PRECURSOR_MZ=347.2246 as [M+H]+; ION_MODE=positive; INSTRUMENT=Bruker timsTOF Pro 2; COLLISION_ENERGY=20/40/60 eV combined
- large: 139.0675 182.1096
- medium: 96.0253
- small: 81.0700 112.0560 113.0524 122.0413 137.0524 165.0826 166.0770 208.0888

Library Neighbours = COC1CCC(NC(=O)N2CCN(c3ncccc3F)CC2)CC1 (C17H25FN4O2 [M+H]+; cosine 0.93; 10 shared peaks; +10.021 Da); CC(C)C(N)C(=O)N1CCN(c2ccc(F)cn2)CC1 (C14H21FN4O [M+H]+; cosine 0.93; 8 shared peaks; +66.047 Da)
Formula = C19H27FN4O
Smiles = O=C(NC1CCCC(C2CC2)C1)N1CCN(c2ccc(F)cn2)CC1
